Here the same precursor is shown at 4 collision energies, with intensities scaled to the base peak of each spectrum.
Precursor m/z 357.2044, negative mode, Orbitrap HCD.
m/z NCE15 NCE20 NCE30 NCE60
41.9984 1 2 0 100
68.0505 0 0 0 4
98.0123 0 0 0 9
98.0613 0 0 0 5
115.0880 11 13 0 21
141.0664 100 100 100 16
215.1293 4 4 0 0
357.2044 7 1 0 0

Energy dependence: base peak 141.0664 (C6H9N2O2-) at low CE -> 41.9984 (CNO-) at high CE.
Question: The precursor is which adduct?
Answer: [M-H]-
Question: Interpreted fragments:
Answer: 141.0664 C6H9N2O2-, 115.0880 C5H11N2O-, 41.9984 CNO-
Question: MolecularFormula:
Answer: C18H26N6O2
Question: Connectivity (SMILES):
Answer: CCCc1c(NC(=O)NC(CCC)C(N)=O)cnn1-c1cc(C)ccn1
